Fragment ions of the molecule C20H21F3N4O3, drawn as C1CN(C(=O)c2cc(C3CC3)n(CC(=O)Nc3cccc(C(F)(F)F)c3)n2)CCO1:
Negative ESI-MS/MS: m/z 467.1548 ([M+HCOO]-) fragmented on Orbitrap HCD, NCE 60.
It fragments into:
(41.9980,3) CNO-
(44.9976,32)
(106.0164,5)
(119.0608,8) C7H7N2-
(121.0764,9) C7H9N2-
(132.0321,8) C7H4N2O-
(147.0555,100) C8H7N2O-
(160.0371,13)
(186.0162,18)
(306.0848,20)
(308.1000,6)
(421.1488,8) C20H20F3N4O3-
